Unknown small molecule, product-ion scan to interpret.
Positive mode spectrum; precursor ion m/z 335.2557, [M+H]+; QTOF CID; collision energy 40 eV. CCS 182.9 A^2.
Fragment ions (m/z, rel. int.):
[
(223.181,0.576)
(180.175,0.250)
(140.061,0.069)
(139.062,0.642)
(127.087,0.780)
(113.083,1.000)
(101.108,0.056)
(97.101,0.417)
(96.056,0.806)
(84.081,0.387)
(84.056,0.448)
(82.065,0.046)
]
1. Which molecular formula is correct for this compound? C17H30N6O
2. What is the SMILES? CC1CCC(N2CCC(NC(=O)NCc3ncnn3C)CC2)CC1
